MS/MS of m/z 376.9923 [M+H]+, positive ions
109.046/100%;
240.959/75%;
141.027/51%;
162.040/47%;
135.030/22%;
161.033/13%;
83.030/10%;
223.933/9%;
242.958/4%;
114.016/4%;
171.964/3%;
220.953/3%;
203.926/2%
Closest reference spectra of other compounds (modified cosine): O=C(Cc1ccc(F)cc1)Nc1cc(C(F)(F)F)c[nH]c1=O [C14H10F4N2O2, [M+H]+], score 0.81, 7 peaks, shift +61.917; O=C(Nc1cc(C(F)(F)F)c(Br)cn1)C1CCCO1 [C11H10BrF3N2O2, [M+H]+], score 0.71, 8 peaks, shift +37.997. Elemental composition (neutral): C14H9BrF4N2O. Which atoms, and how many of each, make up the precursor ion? C14H10BrF4N2O+. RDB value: 9. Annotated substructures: amide; benzene ring; pyridine; trifluoromethyl; aryl fluoride; aryl bromide. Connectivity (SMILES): c1cccc(CC(=O)Nc2ncc(C(F)(F)F)cc2Br)c1F. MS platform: Bruker timsTOF Pro 2. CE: 60 eV.
